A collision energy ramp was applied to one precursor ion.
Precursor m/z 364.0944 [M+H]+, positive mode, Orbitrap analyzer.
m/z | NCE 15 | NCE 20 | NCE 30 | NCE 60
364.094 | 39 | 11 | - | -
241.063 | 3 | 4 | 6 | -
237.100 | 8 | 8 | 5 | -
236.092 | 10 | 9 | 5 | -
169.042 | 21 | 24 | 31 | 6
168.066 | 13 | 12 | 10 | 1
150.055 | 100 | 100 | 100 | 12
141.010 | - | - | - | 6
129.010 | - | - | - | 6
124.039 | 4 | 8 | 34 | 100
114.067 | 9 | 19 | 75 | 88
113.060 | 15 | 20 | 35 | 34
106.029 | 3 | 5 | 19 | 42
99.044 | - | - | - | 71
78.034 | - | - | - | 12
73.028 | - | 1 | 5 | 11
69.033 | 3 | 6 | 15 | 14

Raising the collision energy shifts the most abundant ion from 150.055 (C8H8NO2+) to 124.039 (C6H6NO2+).
Question: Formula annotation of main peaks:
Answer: 169.042 C9H10ClO+, 168.066 C8H10NO3+, 150.055 C8H8NO2+, 124.039 C6H6NO2+, 114.067 C6H10O2+, 113.060 C6H9O2+, 106.029 C6H4NO+, 99.044 C5H7O2+
Question: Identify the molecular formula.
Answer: C18H18ClNO5
Question: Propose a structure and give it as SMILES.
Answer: CC(C)(Oc1ccc(Cl)cc1)C(=O)OCCOC(=O)c1cccnc1
Question: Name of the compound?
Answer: Etofibrate
